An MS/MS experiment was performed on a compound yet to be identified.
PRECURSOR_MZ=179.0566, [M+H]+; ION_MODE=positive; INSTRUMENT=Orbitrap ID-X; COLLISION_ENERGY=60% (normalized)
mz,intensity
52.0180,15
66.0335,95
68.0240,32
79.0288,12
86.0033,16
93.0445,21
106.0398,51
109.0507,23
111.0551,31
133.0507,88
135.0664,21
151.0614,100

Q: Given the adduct [M+H]+, what is the neutral mass? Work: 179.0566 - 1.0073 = 178.0493 Da.
Q: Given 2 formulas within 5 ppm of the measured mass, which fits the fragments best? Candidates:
C7H6N4O2 +1.4 ppm, 97%
C7H14OS2 +4.0 ppm, 20%
The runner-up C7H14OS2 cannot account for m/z 133.0507, which C7H6N4O2 explains as C6H5N4+.
Most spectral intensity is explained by C7H6N4O2; it sits at +1.4 ppm with RDBE 7.
Peak-by-peak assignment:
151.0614 C6H7N4O+, loss of carbon monoxide (CO)
135.0664 C6H7N4+, loss of carbon dioxide (CO2)
133.0507 C6H5N4+, loss of formic acid (or H2O + CO) (CH2O2)
Annotation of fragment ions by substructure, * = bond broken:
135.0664 *c1cn2ncnc2nc1C
133.0507 *c1cn2ncnc2nc1C
Annotation: Cc1nc2ncnn2cc1C(=O)O, C7H6N4O2
